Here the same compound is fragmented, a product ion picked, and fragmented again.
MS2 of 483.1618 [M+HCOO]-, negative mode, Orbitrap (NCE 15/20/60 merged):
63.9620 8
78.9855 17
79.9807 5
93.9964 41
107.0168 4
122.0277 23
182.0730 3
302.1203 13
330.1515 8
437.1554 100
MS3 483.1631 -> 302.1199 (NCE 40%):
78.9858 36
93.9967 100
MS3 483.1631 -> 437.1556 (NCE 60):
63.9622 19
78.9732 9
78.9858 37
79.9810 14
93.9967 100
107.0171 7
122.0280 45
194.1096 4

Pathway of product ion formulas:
C22H31N2O6S2- -(CH2O2)-> C21H29N2O4S2-
Question: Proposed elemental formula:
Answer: C21H30N2O4S2
Question: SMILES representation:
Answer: CC(CNS(=O)(=O)C(C)C)c1ccc(-c2ccc(CCNS(C)(=O)=O)cc2)cc1
Question: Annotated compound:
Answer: Mibampator
